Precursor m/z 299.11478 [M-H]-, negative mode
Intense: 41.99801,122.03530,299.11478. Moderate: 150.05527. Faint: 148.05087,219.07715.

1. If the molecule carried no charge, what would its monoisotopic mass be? 300.1222
2. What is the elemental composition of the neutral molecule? C15H16N4O3
3. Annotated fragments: 219.07715 C11H11N2O3-; 150.05527 C8H8NO2-; 122.03530 C5H4N3O-; 41.99801 CNO-
4. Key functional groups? amide; methoxy; benzene ring
5. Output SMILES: O=C(NCCNC(=O)c1cnccn1)c1cccc(OC)c1
6. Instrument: Orbitrap ID-X
7. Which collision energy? merged NCE 20/30/60
